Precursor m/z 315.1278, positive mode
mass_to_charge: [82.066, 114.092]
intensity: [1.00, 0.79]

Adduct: [M+H]+
Neutral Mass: 314.1197
Formula: C15H20ClFN2O2
Precursor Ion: C15H21ClFN2O2+
Smiles: COC1CC(C(=O)NCCc2ccc(F)cc2Cl)N(C)C1
Instrument: Bruker timsTOF Pro 2
Collision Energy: 40 eV
Ccs: 168.3
